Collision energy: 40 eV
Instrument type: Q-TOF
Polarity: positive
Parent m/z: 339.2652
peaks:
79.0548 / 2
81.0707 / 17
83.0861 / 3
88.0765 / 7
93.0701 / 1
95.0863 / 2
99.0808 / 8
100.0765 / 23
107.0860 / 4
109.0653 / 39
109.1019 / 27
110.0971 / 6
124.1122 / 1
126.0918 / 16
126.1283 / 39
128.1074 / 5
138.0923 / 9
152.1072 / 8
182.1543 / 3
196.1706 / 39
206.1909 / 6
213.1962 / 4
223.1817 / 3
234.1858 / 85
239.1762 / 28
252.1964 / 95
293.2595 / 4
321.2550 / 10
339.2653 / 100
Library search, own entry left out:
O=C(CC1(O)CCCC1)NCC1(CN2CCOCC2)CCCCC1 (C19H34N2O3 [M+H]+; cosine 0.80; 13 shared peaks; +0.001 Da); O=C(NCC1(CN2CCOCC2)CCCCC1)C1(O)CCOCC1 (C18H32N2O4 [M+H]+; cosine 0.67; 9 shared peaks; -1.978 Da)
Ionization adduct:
[M+H]+
Exact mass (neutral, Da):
338.2569
Neutral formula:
C19H34N2O3
Which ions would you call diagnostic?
100.0765 = methylene-morpholinium
Tentative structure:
O=C(NCC1(CN2CCOCC2)CCCCC1)C1(O)CCCCC1
